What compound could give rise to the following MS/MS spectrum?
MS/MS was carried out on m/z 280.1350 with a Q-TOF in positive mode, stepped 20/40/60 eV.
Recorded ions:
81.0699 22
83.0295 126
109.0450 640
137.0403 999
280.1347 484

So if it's [M+H]+, the molecule itself is 280.1350 - 1.0073 = 279.1277 Da.
Of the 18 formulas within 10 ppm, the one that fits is C15H18FNO3 (+2.3 ppm, RDBE 7).
My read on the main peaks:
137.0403 C8H6FO+, loss of C7H13NO2
109.0450 C7H6F+, loss of C8H13NO3; fluorobenzyl
Structural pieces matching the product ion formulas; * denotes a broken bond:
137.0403 *C(=O)c1cccc(F)c1C
109.0450 *c1cccc(F)c1C
The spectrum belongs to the C15H18FNO3 compound Cc1c(F)cccc1C(=O)N1CCC(CC(=O)O)CC1.
